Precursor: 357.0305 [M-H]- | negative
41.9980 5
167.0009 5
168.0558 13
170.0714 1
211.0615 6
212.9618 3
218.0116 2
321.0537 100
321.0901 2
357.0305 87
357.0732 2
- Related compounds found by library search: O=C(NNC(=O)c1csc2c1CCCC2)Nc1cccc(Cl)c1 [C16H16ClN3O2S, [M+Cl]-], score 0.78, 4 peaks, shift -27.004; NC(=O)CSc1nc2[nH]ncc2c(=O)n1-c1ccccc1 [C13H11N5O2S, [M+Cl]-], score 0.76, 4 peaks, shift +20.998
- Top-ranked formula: C17H12Cl2N4O
- For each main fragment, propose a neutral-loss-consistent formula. 321.0537 C17H10ClN4O-, 211.0615 C11H7N4O-, 168.0558 C10H6N3-, 41.9980 CNO-
- What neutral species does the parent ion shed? ClH (hydrogen chloride) to 321.0537
- Predicted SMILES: N(=Cc1cn[nH]c1-c1ccccc1)NC(=O)c1ccc(Cl)cc1Cl
- MS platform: Orbitrap ID-X
- CE: NCE 20%
